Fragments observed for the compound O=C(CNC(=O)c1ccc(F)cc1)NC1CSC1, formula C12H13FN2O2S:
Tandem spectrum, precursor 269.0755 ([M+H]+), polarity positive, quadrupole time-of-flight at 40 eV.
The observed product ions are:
ProductMz	rel. int. (%)	Ion
73.0114	9	C3H5S+
75.0238	4
95.0297	32	C6H4F+
123.0247	100	C7H4FO+
CCS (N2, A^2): 161.7
